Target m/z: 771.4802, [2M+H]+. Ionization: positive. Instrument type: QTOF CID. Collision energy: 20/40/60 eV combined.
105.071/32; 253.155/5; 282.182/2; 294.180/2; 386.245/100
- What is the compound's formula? C22H31N3O3
- Any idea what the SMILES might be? Cc1ccc(CN2CC(C(=O)N3CCC(NC(=O)C(C)C)CC3)CC2=O)cc1
- Assigned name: 2-methyl-N-(1-{1-[(4-methylphenyl)methyl]-5-oxopyrrolidine-3-carbonyl}piperidin-4-yl)propanamide
